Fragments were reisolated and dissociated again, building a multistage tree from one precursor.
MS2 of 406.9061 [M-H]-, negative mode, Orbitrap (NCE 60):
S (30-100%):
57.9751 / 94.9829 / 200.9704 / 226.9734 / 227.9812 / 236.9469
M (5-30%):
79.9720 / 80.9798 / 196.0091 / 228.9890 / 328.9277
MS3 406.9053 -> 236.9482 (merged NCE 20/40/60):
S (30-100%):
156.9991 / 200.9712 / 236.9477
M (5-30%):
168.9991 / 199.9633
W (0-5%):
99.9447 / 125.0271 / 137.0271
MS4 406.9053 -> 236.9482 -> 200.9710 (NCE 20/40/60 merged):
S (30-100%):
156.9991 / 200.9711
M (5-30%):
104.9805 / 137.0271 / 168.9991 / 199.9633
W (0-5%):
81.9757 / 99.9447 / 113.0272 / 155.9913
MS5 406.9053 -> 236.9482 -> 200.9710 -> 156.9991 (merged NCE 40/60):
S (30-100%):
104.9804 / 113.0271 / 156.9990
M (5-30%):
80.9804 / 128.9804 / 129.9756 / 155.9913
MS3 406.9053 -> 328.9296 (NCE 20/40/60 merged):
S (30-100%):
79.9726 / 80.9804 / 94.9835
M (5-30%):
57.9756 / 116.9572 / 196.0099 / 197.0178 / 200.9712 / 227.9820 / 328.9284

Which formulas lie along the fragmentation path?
C12H8ClN2O4S4- -(CH2O2S)-> C11H6ClN2O2S3-
Question: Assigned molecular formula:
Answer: C12H9ClN2O4S4
Question: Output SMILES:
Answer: CS(=O)(=O)c1nc2ccc(NS(=O)(=O)c3ccc(Cl)s3)cc2s1
Question: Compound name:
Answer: 5-CHLORO-N-(2-METHANESULFONYL-1,3-BENZOTHIAZOL-6-YL)THIOPHENE-2-SULFONAMIDE
